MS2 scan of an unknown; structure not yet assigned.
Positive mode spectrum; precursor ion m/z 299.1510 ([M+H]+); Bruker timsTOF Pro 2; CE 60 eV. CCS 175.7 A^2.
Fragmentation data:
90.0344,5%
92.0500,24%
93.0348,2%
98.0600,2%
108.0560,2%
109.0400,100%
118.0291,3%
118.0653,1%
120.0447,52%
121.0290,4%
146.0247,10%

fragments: 146.0247 C8H4NO2+, 120.0447 C7H6NO+, 109.0400 C5H5N2O+, 92.0500 C6H6N+, 90.0344 C6H4N+
formula: C16H18N4O2
groups: amide; benzene ring; pyrrolidine; pyrazole
smiles: Cc1cc(C(=O)Nc2ccc(C(=O)N3CCCC3)cc2)[nH]n1
